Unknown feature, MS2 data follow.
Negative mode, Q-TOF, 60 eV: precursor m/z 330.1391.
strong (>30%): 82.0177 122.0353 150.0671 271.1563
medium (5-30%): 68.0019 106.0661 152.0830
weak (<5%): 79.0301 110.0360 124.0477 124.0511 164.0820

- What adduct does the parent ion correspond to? [M-H]-
- Empirical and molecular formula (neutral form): C16H21N5OS
- Structure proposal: N(C)(CC1CCCN1CC(=O)Nc1nncs1)c1ccccc1
